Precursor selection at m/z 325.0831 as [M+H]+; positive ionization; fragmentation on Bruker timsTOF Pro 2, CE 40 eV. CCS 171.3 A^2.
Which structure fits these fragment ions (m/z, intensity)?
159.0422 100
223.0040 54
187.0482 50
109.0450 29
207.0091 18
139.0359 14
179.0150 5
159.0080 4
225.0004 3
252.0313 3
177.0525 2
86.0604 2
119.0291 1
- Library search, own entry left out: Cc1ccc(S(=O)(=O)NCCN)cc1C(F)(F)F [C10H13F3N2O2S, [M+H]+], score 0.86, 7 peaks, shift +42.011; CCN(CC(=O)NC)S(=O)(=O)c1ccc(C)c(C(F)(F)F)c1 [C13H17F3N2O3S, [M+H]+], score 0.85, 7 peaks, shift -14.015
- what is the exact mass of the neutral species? 324.0755
- From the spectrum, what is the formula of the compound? C12H15F3N2O3S
- Can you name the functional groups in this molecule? amide; sulfonamide; benzene ring; trifluoromethyl
- SMILES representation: CNC(=O)CCNS(=O)(=O)c1ccc(CC(F)(F)F)cc1
